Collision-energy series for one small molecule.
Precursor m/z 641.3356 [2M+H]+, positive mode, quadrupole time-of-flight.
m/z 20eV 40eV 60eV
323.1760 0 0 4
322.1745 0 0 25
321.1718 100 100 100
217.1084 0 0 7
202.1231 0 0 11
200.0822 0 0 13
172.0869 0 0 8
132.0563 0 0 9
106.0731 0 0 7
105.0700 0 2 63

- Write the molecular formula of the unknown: C19H20N4O
- Please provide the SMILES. C1C(=O)N(CCc2ccccc2)CC1CNc1ncccc1C#N
